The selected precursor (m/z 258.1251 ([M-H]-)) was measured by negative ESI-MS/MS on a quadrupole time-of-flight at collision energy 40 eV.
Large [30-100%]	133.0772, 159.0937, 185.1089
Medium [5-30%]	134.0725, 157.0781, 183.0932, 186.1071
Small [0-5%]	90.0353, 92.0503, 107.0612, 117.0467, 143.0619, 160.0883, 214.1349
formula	C14H17N3O2
groups	carboxylic acid, aniline nitrogen, piperidine, pyrimidine
smiles	O=C(O)C1C2CCN(c3cc(C4CC4)ncn3)CC21
name	rac-(1R,6S,7S)-3-(6-cyclopropylpyrimidin-4-yl)-3-azabicyclo[4.1.0]heptane-7-carboxylic acid
